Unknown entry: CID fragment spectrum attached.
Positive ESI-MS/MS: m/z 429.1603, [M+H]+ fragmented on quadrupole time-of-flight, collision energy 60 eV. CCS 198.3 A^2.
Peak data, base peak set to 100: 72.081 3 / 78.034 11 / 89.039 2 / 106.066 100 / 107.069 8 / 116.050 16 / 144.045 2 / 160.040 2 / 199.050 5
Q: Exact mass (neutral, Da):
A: 428.1518
Q: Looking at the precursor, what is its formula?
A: C21H25N4O4S+
Q: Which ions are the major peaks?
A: 116.050 C8H6N+; 106.066 C7H8N+; 78.034 C5H4N+
Q: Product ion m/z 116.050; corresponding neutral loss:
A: C13H19N3O4S
Q: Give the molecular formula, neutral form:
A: C21H24N4O4S
Q: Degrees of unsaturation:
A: 12
Q: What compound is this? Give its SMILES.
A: CCN(CC)S(=O)(=O)c1ccc2nc(O)cc(C(=O)NCCc3ccccn3)c2c1
